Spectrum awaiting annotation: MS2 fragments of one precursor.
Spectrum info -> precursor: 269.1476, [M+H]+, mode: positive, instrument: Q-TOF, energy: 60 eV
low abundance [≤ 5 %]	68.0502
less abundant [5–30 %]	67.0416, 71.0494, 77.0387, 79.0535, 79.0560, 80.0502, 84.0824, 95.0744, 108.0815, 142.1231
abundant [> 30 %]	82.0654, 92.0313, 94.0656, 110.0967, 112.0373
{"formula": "C11H19F3N2O2", "groups": "amide; methoxy; tertiary amine; piperidine; trifluoromethyl", "smiles": "COCC1CCCN(CC(=O)NCC(F)(F)F)C1"}
